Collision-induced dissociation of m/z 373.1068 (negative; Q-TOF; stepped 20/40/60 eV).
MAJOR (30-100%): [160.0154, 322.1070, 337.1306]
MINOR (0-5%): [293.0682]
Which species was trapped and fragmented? [M+Cl]-. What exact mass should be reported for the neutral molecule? 338.1379. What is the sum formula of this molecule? C18H18N4O3. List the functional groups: amide; benzene ring; pyridine. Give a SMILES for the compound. CCCNC(=O)c1cccc(C(=O)Nc2cnc3onc(C)c3c2)c1.
